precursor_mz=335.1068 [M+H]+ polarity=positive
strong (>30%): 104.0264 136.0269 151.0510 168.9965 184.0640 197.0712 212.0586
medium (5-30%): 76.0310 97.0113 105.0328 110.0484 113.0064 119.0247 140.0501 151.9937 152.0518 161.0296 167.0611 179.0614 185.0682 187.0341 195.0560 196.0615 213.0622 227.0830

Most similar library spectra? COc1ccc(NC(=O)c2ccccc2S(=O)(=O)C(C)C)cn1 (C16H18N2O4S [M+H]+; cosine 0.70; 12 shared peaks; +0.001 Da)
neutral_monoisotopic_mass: 334.0987
Candidate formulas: C16H18N2O4S (+2.4 ppm), C12H18N2O9 (-5.1 ppm), C9H18F3N4O4P (-6.7 ppm), C9H10F4N10 (-9.2 ppm); 89 CHNOPSFCl formulas within 10 ppm
What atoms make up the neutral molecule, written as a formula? C16H18N2O4S
Interpreted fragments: 212.0586 C12H8N2O2+; 168.9965 C7H5O3S+; 104.0264 C7H4O+
List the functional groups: amide; sulfone; methoxy; benzene ring; pyridine
Write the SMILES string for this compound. CCCS(=O)(=O)c1ccccc1C(=O)Nc1ccc(OC)nc1
MS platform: Bruker timsTOF Pro 2
Which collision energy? 60 eV
CCS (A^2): 176.5
